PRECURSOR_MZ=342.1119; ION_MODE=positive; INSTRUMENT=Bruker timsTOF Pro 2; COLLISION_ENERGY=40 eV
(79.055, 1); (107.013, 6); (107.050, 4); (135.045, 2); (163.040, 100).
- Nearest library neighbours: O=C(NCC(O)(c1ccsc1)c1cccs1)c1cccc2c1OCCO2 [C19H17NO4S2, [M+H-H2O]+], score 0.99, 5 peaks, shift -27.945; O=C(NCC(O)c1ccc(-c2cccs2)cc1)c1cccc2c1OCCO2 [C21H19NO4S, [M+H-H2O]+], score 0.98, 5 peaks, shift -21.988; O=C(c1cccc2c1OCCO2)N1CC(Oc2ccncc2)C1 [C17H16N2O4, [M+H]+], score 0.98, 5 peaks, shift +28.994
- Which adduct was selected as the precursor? [M+H]+
- Formula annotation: C14H19N3O5S
- Peak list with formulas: 163.040 C9H7O3+; 107.050 C7H7O+; 107.013 C6H3O2+
- SMILES: CNS(=O)(=O)N1CCN(C(=O)c2cccc3c2OCCO3)CC1
